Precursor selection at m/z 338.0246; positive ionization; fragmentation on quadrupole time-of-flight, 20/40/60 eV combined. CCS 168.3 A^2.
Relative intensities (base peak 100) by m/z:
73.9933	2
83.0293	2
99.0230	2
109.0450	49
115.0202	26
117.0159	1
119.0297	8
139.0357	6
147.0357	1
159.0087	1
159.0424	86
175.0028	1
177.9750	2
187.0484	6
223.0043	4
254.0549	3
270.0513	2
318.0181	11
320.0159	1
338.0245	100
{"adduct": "[M+H]+", "neutral_mass": "337.0167", "formula": "C11H10F3N3O2S2", "groups": "sulfonamide, benzene ring, trifluoromethyl", "smiles": "Cc1nnc(NS(=O)(=O)c2cc(C(F)(F)F)ccc2C)s1"}
